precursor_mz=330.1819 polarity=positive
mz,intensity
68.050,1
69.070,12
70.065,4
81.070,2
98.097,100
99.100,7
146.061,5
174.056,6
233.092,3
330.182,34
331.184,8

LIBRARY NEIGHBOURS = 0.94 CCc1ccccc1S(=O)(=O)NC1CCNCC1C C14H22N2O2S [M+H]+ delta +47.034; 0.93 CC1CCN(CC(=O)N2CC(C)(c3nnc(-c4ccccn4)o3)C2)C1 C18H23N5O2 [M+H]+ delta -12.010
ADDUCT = [M+H]+
NEUTRAL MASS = 329.1739
CANDIDATE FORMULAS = C13H26F3N3OS (-0.7 ppm), C18H23N3O3 (+2.1 ppm), C14H29ClFNO4 (-7.0 ppm); 35 CHNOPSFCl formulas within 10 ppm
FORMULA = C18H23N3O3
SMILES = COc1ccc(-c2cc(C(=O)N(C)C3CCNCC3C)on2)cc1
INSTRUMENT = Bruker timsTOF Pro 2
COLLISION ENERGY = stepped 20/40/60 eV
CCS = 188.8
